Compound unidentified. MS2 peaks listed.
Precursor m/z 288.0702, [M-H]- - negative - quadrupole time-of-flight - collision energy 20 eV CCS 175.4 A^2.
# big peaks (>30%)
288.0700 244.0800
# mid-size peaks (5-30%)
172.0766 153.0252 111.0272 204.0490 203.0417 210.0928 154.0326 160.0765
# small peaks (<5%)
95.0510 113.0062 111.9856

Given [M-H]-, one obtains M = 288.0702 + 1.0073 = 289.0775 Da.
Tolerance 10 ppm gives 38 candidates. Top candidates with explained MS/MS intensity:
C7H17ClFN5O2S -0.3 ppm, 91%
C9H14F3NO6 +0.5 ppm, 51%
C15H15NO3S +0.7 ppm, 89%
C12H16FNO4S -3.2 ppm, 52%
Candidate C15H15NO3S preferred (+0.7 ppm, RDBE 9); candidates such as C7H17ClFN5O2S achieve the same coverage only with more heteroatom kinds.
Diagnostic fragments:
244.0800 C14H14NOS-, loss of carbon dioxide (CO2)
172.0766 C11H10NO-, loss of C4H4O2S
160.0765 C10H10NO-, loss of C5H4O2S
154.0326 C7H8NOS-, loss of C8H6O2
153.0252 C7H7NOS-, loss of C8H7O2
111.0272 C6H7S-, loss of C9H7NO3
Substructures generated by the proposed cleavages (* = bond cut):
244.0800 *c1ccc(CNC(=O)CCc2cccs2)cc1
160.0765 *CCC(=O)NCc1ccc(*)cc1
154.0326 *NC(=O)CCc1cccs1
153.0252 *NC(=O)CCc1cccs1
So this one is 4-{[3-(thiophen-2-yl)propanamido]methyl}benzoic acid, C15H15NO3S, with SMILES O=C(CCc1cccs1)NCc1ccc(C(=O)O)cc1.
